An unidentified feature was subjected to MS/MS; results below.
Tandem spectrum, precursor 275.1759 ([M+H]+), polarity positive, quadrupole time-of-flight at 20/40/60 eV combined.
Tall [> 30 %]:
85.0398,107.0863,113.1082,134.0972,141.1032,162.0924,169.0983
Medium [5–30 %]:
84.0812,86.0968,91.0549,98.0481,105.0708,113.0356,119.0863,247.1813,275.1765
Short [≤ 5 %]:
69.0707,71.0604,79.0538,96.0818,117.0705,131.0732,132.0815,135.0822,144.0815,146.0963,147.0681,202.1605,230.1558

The [M+H]+ assignment implies a neutral mass of 275.1759 - 1.0073 = 274.1686 Da.
Entry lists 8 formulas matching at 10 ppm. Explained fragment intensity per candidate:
C9H22N8S -0.7 ppm, 51%
C16H22N2O2 +1.8 ppm, 98%
C13H23FN2O3 -2.4 ppm, 67%
C11H23ClN6 +4.9 ppm, 33%
C9H19FN8O +7.4 ppm, 85%
Result: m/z 169.0983 explained (C8H13N2O2+, C16H22N2O2); not explained (C9H19FN8O).
Fragment-based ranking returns C16H22N2O2; error = +1.8 ppm, RDBE = 7.
Key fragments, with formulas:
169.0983 C8H13N2O2+, loss of C8H10
162.0924 C10H12NO+, loss of C6H11NO
141.1032 C7H13N2O+, loss of C9H10O
134.0972 C9H12N+, loss of C7H11NO2
113.1082 C6H13N2+, loss of C10H10O2
107.0863 C8H11+, loss of C8H12N2O2
85.0398 C3H5N2O+, loss of C13H18O
Annotation: Cc1ccc(C2NC(=O)C(CC(C)C)NC2=O)cc1C, C16H22N2O2
